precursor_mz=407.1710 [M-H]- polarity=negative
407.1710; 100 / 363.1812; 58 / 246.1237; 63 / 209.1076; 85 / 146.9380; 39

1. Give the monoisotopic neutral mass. 408.1798
2. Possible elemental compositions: C16H33N4O2PS2 (+0.1 ppm), C21H27F2N2O2P (+1.1 ppm), C22H24N4O4 (-3.6 ppm), C10H30ClN8O5P (+4.3 ppm); 64 CHNOPSFCl formulas within 5 ppm
3. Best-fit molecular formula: C22H24N4O4
4. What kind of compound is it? Organoheterocyclic compounds / Pyridopyrimidines
5. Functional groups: carboxylic acid, aniline nitrogen, benzene ring, pyridine, morpholine, pyrimidine
6. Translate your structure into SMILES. Cc1cc(C(C)Nc2ccccc2C(=O)O)c2nc(N3CCOCC3)cc(=O)n2c1
7. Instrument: Orbitrap ID-X
8. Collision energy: 30% (normalized)
